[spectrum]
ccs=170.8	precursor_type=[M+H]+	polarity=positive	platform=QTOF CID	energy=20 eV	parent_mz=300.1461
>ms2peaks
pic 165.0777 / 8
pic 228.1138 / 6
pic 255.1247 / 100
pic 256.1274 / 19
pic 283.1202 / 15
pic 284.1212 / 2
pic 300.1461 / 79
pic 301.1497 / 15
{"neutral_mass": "299.1382", "precursor_ion": "C15H18N5O2+", "fragments": "283.1202 C15H15N4O2+, 255.1247 C14H15N4O+, 165.0777 C7H9N4O+", "neutral_losses": "H3N (ammonia) to 283.1202, CH3NO (formamide (or NH3 + CO)) to 255.1247", "formula": "C15H17N5O2", "rdbe": "10", "groups": "amide, phenol, aniline nitrogen, benzene ring, piperazine", "smiles": "NC(=O)c1cncc(N2CCN(c3cccc(O)c3)CC2)n1", "name": "6-[4-(3-hydroxyphenyl)piperazin-1-yl]pyrazine-2-carboxamide"}
